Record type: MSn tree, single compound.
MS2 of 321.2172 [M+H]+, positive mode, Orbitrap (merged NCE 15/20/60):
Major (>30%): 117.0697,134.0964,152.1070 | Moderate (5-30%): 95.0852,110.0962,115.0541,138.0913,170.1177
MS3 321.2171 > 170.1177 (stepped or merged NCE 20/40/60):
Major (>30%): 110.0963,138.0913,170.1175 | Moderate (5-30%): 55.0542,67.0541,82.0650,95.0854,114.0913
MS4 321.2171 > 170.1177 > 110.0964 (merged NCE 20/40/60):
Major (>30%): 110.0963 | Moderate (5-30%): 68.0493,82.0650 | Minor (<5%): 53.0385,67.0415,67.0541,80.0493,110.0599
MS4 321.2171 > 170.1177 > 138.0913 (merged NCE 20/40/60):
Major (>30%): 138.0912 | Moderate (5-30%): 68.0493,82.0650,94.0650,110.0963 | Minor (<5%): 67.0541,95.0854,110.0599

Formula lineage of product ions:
C18H29N2O3+ -(C9H13NO)-> C9H16NO2+ -(C2H4O2)-> C7H12N+
C18H29N2O3+ -(C9H13NO)-> C9H16NO2+ -(CH4O)-> C8H12NO+
FORMULA	C18H28N2O3
SMILES	c1cccc(C(O)C(C)NC(=O)C(C)C(OC)C2CCCN2)c1
NAME	Dap-NE
